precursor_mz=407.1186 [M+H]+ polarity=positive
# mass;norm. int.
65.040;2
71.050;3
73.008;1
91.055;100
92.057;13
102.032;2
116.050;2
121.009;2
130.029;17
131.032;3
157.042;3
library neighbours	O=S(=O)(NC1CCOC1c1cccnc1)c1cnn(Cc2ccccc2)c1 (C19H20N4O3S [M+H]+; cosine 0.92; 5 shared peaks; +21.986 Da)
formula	C21H18N4O3S
diagnostic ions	91.055 = benzyl/tropylium
rdbe	15
groups	thioether, benzene ring
smiles	O=c1c2ccccc2c(-c2nnc(SC3CCOC3)o2)nn1Cc1ccccc1
name	2-benzyl-4-[5-(oxolan-3-ylsulfanyl)-1,3,4-oxadiazol-2-yl]-1,2-dihydrophthalazin-1-one
instrument	Bruker timsTOF Pro 2
collision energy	60 eV
ccs	200.0
